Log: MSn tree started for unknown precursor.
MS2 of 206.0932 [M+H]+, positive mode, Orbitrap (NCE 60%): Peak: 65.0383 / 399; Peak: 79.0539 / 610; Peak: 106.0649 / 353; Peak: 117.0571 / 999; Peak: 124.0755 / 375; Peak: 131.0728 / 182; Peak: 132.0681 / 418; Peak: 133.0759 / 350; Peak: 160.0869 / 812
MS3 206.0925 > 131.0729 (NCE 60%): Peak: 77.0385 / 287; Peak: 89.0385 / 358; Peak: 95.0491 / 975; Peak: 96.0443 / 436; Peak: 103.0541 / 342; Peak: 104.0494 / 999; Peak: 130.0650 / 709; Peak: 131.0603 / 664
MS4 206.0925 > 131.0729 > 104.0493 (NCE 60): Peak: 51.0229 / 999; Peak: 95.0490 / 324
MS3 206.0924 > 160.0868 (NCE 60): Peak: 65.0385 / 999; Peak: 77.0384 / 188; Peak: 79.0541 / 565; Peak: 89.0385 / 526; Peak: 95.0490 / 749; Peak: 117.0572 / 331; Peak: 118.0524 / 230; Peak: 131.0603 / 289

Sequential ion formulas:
C10H12N3O2+ -(CH2O2)-> C9H10N3+
{"formula": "C10H11N3O2", "smiles": "Cc1cnc2c(c1)c(C)nn2CC(=O)O"}
